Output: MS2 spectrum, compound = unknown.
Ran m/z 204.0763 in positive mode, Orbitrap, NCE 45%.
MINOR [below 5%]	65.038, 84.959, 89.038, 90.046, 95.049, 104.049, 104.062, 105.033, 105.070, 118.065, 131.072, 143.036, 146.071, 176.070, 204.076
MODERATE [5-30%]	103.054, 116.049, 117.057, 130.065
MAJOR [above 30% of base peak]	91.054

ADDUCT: [M+H]+
PRECURSOR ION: C10H10N3O2+
FORMULA: C10H9N3O2
GROUPS: carboxylic acid, benzene ring
SMILES: O=C(O)Cn1cc(-c2ccccc2)nn1
